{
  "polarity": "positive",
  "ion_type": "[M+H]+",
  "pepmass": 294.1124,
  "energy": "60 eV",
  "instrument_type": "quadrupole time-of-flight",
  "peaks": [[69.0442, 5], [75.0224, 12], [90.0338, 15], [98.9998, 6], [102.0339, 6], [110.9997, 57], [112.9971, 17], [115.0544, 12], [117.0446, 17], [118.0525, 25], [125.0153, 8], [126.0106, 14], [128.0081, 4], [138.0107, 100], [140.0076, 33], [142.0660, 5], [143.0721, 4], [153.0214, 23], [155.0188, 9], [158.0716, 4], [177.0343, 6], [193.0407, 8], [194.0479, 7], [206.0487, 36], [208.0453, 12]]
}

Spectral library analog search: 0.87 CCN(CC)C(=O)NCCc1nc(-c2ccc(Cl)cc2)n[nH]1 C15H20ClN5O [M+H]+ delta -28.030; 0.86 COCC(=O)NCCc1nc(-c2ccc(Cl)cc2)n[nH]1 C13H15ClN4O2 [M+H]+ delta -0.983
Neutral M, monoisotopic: 293.1043
Formulas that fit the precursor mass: C13H16ClN5O (+2.7 ppm), C12H16N5O2P (+3.3 ppm), C7H18ClF2N5O3 (-5.1 ppm), C12H20ClNO5 (+7.2 ppm), C10H16FN3O6 (+9.6 ppm); 33 CHNOPSFCl formulas within 10 ppm
Formula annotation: C13H16ClN5O
Composition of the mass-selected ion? C13H17ClN5O+
Which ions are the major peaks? 206.0487 C10H9ClN3+, 194.0479 C9H9ClN3+, 158.0716 C9H8N3+, 125.0153 C7H6Cl+, 110.9997 C6H4Cl+, 75.0224 C6H3+, 69.0442 C3H5N2+
Single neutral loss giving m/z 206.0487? C3H8N2O
Which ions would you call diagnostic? 125.0153 = chlorobenzyl
In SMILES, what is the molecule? CCNC(=O)NCCc1nc(-c2ccc(Cl)cc2)n[nH]1
